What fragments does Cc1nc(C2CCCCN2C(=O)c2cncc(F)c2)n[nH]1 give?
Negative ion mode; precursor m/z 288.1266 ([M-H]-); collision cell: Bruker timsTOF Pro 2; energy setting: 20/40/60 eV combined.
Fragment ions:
strong (>30%): 139.031 148.088 288.127
medium (5-30%): 96.026 132.057 191.094
weak (<5%): 121.064 268.121
